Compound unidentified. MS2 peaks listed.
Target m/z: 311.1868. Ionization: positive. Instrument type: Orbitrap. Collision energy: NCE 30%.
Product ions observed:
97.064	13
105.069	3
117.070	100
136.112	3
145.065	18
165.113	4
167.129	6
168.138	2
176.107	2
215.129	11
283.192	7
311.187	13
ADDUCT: [M+H]+
FORMULA: C18H22N4O
SMILES: Cc1nc(C2CCN(C(=O)C3(c4ccccc4)CC3)CC2)n[nH]1
